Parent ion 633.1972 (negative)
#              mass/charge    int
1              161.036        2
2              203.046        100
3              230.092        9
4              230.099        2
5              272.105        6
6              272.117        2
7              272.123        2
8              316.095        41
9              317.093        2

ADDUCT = [2M-H]-
FORMULA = C15H15N3O5
FRAGMENTS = 316.095 C15H14N3O5-, 272.105 C14H14N3O3-, 230.092 C12H12N3O2-
NAME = 4-[3-(5-methyl-1,2,4-oxadiazol-3-yl)benzoyl]morpholine-3-carboxylic acid
SMILES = C1COCC(C(=O)O)N1C(=O)c1cccc(-c2noc(C)n2)c1
INSTRUMENT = Bruker timsTOF Pro 2
COLLISION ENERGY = 40 eV
CCS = 229.3
